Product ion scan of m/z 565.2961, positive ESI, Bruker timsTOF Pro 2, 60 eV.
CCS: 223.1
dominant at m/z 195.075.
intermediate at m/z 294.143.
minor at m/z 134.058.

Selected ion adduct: [2M+Na]+. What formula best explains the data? C12H21N3O4. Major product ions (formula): 294.143 C12H21N3NaO4+. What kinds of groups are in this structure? carboxylic acid; amide; urea; piperidine. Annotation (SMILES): CC(C)N(CC(=O)O)C(=O)C1CCCN(C(N)=O)C1.
